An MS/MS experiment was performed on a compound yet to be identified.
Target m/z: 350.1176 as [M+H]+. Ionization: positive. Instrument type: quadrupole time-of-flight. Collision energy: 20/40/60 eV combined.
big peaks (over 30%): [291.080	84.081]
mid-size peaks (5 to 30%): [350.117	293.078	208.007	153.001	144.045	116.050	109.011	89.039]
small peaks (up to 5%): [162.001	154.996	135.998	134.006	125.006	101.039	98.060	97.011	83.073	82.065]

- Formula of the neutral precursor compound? C16H19N3O4S
- Give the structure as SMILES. CNC(=O)C1CCCCN1S(=O)(=O)c1ccccc1-c1ccno1
